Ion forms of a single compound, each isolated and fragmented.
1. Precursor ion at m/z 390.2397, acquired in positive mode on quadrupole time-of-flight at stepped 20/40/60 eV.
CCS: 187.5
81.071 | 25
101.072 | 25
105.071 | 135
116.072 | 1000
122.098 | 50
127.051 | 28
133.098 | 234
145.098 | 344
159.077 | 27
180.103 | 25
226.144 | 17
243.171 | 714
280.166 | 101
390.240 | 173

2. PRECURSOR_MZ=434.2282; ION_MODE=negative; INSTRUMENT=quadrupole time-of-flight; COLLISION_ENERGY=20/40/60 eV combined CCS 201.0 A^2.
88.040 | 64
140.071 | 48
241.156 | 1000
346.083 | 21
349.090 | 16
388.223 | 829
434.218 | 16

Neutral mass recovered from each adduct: 389.2324 from 390.2397 as [M+H]+; 389.2300 from 434.2282 as [M+HCOO]-.
FORMULA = C21H31N3O4
FRAGMENTS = from the [M+H]+ precursor, 280.166 C14H22N3O3+; 243.171 C12H23N2O3+; 145.098 C6H13N2O2+; 116.072 C5H10NO2+; 105.071 C8H9+
SMILES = COCC(=O)N1CCN(C(=O)NCc2cccc(C)c2)CCC12CCOCC2
